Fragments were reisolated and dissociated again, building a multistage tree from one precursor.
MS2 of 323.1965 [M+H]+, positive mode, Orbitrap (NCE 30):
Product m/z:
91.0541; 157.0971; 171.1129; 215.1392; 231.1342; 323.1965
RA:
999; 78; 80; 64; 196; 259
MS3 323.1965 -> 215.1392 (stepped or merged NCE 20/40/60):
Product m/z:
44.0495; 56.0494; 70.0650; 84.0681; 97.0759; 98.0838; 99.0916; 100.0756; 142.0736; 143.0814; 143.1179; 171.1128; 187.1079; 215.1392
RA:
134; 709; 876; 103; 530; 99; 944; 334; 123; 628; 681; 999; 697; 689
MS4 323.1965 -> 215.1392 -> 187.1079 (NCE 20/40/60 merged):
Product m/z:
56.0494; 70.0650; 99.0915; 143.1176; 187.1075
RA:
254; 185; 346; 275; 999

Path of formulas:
C17H27N2O4+ -(C7H8O)-> C10H19N2O3+ -(C2H4)-> C8H15N2O3+
FORMULA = C17H26N2O4
SMILES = CCOC(=O)N1CCN(CC(O)COCc2ccccc2)CC1
